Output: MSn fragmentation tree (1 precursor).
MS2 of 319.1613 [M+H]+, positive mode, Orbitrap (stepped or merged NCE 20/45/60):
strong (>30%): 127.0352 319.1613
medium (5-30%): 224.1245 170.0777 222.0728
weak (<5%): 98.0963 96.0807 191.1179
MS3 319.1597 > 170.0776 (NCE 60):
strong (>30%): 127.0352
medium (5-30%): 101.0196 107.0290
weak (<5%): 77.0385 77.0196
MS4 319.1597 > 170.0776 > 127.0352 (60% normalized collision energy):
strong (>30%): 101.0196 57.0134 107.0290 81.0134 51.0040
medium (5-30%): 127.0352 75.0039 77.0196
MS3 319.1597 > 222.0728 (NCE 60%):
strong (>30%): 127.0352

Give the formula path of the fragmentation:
C18H21F2N2O+ -(C9H11NO)-> C9H10F2N+ -(C2H5N)-> C7H5F2+
FORMULA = C18H20F2N2O
SMILES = Fc1cccc(F)c1CN1CCCC(COc2ccncc2)C1
